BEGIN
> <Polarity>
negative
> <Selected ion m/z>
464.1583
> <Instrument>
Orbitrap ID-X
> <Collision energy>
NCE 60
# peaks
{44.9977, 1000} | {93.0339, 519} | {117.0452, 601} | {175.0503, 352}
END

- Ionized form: [M+HCOO]-
- Give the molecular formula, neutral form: C22H21N5O4
- Formula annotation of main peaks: 117.0452 C7H5N2-, 93.0339 C6H5O-
- Contained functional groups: amide, benzene ring
- SMILES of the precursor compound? CC(C)c1nc(-c2ccc(C(=O)NCc3noc(COc4ccccc4)n3)cc2)no1
- Assigned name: N-{[5-(PHENOXYMETHYL)-1,2,4-OXADIAZOL-3-YL]METHYL}-4-[5-(PROPAN-2-YL)-1,2,4-OXADIAZOL-3-YL]BENZAMIDE
